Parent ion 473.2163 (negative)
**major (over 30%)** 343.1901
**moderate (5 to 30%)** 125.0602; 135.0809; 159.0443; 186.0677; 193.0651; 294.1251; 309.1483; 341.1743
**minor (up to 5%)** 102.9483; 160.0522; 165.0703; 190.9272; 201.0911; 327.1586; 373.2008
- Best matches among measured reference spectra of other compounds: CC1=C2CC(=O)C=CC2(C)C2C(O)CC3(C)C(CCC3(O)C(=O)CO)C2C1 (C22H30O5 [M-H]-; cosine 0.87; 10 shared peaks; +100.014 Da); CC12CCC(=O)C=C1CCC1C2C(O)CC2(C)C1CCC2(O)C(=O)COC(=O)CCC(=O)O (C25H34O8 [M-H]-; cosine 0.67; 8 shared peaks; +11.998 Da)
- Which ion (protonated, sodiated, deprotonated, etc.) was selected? [M-H]-
- What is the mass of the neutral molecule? 474.2254
- Which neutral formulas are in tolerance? C30H32ClFN2 (-0.5 ppm), C25H29F3N4O2 (-1.4 ppm), C19H34ClF3N4O4 (+3.2 ppm), C26H34O8 (-3.8 ppm), C23H34F3N2O3P (-4.9 ppm); 102 CHNOPSFCl formulas within 5 ppm
- Determine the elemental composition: C26H34O8
- Which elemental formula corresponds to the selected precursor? C26H33O8-
- Structural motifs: carboxylic acid, ester, ketone, alcohol, steroid-type tetracycle
- Identity: Methylprednisolone hemisuccinate
- Molecular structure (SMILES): CC1CC2C(C(O)CC3(C)C2CCC3(O)C(=O)COC(=O)CCC(=O)O)C2(C)C=CC(=O)C=C12
- Instrument: Orbitrap ID-X, MSn scans merged into one pseudo-MS2
- Energy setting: merged NCE 15/20/40/60
